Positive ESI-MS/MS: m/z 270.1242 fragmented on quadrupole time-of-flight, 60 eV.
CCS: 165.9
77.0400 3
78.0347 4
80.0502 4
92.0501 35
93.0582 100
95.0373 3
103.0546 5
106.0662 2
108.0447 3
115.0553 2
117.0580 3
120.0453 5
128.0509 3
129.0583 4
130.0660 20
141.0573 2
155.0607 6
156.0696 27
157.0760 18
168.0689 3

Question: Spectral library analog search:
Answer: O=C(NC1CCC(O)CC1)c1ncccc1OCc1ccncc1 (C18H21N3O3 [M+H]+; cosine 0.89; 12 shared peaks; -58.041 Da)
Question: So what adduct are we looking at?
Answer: [M+H]+
Question: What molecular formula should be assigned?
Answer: C15H15N3O2
Question: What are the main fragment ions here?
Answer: 157.0760 C10H9N2+, 156.0696 C10H8N2+, 155.0607 C10H7N2+, 120.0453 C7H6NO+, 93.0582 C6H7N+, 92.0501 C6H6N+, 80.0502 C5H6N+, 78.0347 C5H4N+
Question: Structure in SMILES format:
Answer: O=C(NC1CC1)c1ncccc1OCc1ccncc1
Question: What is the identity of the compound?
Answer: N-cyclopropyl-3-[(pyridin-4-yl)methoxy]pyridine-2-carboxamide
